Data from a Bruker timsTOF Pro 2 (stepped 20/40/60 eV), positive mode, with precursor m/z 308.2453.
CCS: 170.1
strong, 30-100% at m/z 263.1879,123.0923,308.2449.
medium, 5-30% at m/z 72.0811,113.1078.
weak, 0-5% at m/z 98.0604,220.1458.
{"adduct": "[M+H]+", "formula": "C16H29N5O", "groups": "amide; tertiary amine; piperazine; pyrazole", "smiles": "Cc1n[nH]c(C)c1C(C)C(=O)N1CCN(CCN(C)C)CC1"}
